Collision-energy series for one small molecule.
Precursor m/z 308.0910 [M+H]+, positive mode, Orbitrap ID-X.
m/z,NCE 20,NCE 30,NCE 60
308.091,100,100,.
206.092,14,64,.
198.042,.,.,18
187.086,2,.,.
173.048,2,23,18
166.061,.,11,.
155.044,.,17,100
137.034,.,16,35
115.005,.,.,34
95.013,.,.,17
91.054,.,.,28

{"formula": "C13H14ClN5O2", "smiles": "Cn1nc(C(=O)N2CC(Cn3cc(Cl)cn3)C2)ccc1=O"}
